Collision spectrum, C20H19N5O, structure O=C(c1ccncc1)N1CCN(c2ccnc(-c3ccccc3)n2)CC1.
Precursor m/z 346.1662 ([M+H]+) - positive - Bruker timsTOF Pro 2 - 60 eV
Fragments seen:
30-100%: m/z 106.029 [C6H4NO+] 78.035 [C5H4N+]
5-30%: m/z 198.103 [C12H12N3+] 184.087 [C11H10N3+] 175.087 [C10H11N2O+] 171.091 170.084 157.075 [C10H9N2+] 156.069 [C10H8N2+] 155.061 [C10H7N2+] 104.050 95.061 [C5H7N2+] 69.046
0-5%: m/z 172.089 [C10H10N3+] 147.056 [C8H7N2O+] 132.045 [C8H6NO+] 131.061 [C8H7N2+] 130.065 128.050 77.039 [C6H5+]
Ion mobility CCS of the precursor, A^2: 189.4
